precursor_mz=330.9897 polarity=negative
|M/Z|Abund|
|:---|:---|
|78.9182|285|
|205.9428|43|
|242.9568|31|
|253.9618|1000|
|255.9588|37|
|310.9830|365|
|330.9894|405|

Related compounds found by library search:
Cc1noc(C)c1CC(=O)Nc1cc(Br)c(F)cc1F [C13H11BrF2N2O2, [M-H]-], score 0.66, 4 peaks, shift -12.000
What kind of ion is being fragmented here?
[M-H]-
What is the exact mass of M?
331.9972
What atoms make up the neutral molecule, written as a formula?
C12H11BrF2N2O2
Key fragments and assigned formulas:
310.9830 C12H9BrFN2O2-; 253.9618 C10H6BrFNO-; 205.9428 C6H3BrF2N-; 78.9182 Br-
Is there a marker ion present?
78.9182 = bromide
What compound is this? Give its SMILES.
CNC(=O)C1(C(=O)Nc2cc(Br)c(F)cc2F)CC1
Name:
N1-(5-bromo-2,4-difluorophenyl)-N'1-methylcyclopropane-1,1-dicarboxamide
Instrument:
Bruker timsTOF Pro 2
Collision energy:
20 eV
Collision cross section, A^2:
172.2
